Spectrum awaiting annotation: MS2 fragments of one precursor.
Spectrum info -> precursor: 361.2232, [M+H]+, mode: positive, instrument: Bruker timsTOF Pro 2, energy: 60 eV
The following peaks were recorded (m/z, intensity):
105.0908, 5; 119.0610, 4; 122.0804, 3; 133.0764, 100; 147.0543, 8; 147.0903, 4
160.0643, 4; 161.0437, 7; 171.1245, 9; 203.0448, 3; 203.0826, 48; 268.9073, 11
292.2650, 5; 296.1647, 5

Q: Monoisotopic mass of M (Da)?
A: 360.2161
Q: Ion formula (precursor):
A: C19H29N4O3+
Q: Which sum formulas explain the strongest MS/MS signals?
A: 203.0826 C11H11N2O2+, 160.0643 C9H8N2O+, 147.0903 C9H11N2+, 147.0543 C8H7N2O+, 133.0764 C8H9N2+, 119.0610 C7H7N2+
Q: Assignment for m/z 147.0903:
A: C9H11N2+
Q: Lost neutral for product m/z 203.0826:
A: C8H18N2O
Q: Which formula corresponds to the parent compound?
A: C19H28N4O3
Q: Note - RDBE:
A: 8
Q: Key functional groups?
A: amide; lactam; alcohol; tertiary amine; aniline nitrogen; benzene ring; piperazine
Q: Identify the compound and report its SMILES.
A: O=C1CCN(C)c2ccc(C(=O)N3CCN(CC(O)CC)CC3)cc2N1
